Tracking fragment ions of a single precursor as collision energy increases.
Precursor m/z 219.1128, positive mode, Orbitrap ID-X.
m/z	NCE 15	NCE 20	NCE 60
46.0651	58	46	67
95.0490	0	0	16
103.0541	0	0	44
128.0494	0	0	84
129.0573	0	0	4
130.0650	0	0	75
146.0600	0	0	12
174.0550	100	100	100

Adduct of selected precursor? [M+H]+. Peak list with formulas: 174.0550 C10H8NO2+; 146.0600 C9H8NO+; 130.0650 C9H8N+; 128.0494 C9H6N+; 46.0651 C2H8N+. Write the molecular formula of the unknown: C12H14N2O2. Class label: Organoheterocyclic compounds > Indoles and derivatives. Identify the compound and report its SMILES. CN(C)Cc1c[nH]c2cc(C(=O)O)ccc12.
